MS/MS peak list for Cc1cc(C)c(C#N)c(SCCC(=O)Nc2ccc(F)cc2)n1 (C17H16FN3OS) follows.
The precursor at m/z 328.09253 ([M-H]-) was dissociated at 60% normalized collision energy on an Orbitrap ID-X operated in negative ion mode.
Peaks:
S, over 30% | 163.03268
M, 5 to 30% | 57.97510 / 129.04512
